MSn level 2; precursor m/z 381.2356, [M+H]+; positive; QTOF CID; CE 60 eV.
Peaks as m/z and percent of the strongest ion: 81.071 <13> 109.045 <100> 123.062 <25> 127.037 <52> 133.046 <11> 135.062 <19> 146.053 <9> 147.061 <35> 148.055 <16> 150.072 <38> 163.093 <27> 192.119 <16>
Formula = C21H30F2N2O2
Smiles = c1ccc(F)c(C(F)C2CCN(C(=O)NC3CCC(O)(CC)CC3)CC2)c1
Name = N-(4-ethyl-4-hydroxycyclohexyl)-4-[fluoro(2-fluorophenyl)methyl]piperidine-1-carboxamide
